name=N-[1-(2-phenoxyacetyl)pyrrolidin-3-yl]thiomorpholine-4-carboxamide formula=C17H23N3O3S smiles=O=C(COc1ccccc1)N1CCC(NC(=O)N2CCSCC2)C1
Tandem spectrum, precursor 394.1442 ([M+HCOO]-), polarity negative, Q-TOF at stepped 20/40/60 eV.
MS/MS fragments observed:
<mz>348.139 102.039 288.136 93.035</mz>
<intensity>100.0 65.7 24.6 2.0</intensity>
CCS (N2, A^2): 196.6
